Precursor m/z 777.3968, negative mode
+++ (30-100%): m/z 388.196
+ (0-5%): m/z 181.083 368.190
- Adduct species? [2M-H]-
- Monoisotopic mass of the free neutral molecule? 389.2027
- Deduce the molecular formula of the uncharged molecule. C20H25F2N5O
- Product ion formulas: 368.190 C20H23FN5O-; 181.083 C11H11F2-
- Resolved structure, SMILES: Cc1nc(CN2CCN(C(=O)C3(c4cc(F)cc(F)c4)CCCC3)CC2)n[nH]1
- Instrument: Bruker timsTOF Pro 2
- Which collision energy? 20/40/60 eV combined
- CCS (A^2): 269.4
